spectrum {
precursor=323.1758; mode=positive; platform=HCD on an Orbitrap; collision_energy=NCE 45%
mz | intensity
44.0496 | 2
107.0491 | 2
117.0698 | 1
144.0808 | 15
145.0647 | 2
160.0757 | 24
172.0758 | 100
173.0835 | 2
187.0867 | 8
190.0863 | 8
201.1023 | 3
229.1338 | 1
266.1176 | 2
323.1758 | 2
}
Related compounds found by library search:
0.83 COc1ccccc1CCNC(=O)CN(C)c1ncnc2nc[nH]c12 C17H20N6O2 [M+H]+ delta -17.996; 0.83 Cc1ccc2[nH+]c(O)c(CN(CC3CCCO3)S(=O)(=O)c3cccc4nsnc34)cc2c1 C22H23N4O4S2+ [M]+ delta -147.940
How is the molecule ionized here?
[M+H]+
Neutral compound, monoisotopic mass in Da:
322.1681
What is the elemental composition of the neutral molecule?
C20H22N2O2
Precursor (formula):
C20H23N2O2+
Annotation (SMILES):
c1cccc(OCCCNCc2cc(=O)c3cc(C)ccc3[nH]2)c1
